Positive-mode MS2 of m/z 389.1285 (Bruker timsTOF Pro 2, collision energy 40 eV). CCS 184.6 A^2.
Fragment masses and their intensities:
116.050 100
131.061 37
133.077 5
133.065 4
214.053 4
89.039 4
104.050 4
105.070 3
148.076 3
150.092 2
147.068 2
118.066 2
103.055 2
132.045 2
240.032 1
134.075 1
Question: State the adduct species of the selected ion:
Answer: [M+H]+
Question: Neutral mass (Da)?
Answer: 388.1205
Question: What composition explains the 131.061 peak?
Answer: C8H7N2+
Question: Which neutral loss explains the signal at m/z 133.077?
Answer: C10H12N2O4S
Question: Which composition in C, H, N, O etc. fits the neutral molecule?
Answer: C18H20N4O4S
Question: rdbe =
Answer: 11
Question: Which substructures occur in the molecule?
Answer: methoxy, nitrile, sulfonamide, urea, benzene ring
Question: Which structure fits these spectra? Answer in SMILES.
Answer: COc1ccc(CCNC(=O)NCc2ccc(C#N)cc2)cc1S(N)(=O)=O
Question: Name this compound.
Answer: 1-[(4-cyanophenyl)methyl]-3-[2-(4-methoxy-3-sulfamoylphenyl)ethyl]urea
